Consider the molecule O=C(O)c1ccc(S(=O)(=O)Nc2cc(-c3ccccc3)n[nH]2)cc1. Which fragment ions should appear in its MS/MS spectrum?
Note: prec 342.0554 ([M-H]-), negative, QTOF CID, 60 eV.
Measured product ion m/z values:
**SHORT (up to 5%)** 76.032
**MEDIUM (5 to 30%)** 77.040; 137.024; 158.073
**TALL (over 30%)** 93.035; 121.030
CCS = 180.3
